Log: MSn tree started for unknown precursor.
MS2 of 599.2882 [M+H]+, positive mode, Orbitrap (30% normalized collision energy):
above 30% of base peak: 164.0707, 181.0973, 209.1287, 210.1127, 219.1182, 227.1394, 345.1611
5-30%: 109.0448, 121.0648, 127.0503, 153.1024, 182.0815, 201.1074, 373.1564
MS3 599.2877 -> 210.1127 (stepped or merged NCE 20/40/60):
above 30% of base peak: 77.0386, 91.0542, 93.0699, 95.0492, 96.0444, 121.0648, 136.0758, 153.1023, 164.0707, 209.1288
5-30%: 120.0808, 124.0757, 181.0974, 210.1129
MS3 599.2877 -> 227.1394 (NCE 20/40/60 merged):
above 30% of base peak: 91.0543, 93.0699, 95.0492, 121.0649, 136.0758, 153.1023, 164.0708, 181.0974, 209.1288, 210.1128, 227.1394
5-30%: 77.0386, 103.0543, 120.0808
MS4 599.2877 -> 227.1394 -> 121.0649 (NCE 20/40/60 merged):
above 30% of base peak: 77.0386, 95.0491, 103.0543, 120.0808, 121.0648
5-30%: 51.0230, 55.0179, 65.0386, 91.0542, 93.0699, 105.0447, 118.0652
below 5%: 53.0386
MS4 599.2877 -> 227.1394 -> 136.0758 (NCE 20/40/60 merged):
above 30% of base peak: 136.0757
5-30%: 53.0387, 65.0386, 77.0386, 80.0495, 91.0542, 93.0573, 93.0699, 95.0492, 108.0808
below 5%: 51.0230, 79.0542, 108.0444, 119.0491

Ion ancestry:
C31H40FN4O7+ -(C20H24FN3O4)-> C11H16NO3+
C31H40FN4O7+ -(C20H21FN2O4)-> C11H19N2O3+ -(C3H10N2O2)-> C8H9O+
C31H40FN4O7+ -(C20H21FN2O4)-> C11H19N2O3+ -(C3H9NO2)-> C8H10NO+
Suggest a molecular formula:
C31H39FN4O7
Which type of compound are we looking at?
Organic acids and derivatives > Carboxylic acids and derivatives > Carboxylic acid derivatives
Can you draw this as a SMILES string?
CCOC(=O)C=CC(CC1CCNC1=O)NC(=O)C(CC(=O)C(NC(=O)c1cc(C)on1)C(C)C)Cc1ccc(F)cc1
State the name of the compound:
Rupintrivir
